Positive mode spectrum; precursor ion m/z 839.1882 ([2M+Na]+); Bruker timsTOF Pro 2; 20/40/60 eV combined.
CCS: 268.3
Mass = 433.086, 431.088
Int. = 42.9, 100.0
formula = C21H17ClN4O3
precursor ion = C42H34Cl2N8NaO6+
fragments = 431.088 C21H17ClN4NaO3+
